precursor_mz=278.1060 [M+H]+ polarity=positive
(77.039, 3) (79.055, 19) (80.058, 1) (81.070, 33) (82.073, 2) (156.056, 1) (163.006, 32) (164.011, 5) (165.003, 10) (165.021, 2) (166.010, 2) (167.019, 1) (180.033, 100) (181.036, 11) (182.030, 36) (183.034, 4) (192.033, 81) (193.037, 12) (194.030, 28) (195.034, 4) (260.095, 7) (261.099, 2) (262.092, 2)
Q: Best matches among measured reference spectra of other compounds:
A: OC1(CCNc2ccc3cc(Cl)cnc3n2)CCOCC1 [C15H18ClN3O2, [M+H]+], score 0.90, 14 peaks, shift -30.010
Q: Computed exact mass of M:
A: 277.0982
Q: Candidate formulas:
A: C10H17FN3O3P (-1.6 ppm), C14H16ClN3O (+1.9 ppm), C13H16N3O2P (+2.6 ppm); 26 CHNOPSFCl formulas within 10 ppm
Q: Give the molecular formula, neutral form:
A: C14H16ClN3O
Q: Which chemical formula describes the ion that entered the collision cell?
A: C14H17ClN3O+
Q: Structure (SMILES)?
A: OC1CCCC1CNc1ccc2cc(Cl)cnc2n1
Q: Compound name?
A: (1R,2S)-2-{[(6-chloro-1,8-naphthyridin-2-yl)amino]methyl}cyclopentan-1-ol
Q: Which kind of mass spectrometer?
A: Bruker timsTOF Pro 2
Q: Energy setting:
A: 40 eV
Q: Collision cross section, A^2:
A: 163.1
